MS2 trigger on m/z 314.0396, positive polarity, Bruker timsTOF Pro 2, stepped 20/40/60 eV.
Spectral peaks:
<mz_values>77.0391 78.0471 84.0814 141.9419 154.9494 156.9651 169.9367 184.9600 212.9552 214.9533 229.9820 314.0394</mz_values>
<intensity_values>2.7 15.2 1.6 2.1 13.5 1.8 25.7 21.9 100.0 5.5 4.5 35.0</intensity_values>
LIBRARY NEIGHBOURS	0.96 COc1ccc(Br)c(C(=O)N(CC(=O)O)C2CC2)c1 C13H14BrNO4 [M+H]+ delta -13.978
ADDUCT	[M+H]+
NEUTRAL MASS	313.0314
FORMULA	C13H16BrNO3
FRAGMENTS	212.9552 C8H6BrO2+; 184.9600 C7H6BrO+; 169.9367 C6H3BrO+; 154.9494 C6H4Br+; 78.0471 C6H6+
SMILES	COc1ccc(Br)c(C(=O)NC2CCOC2C)c1
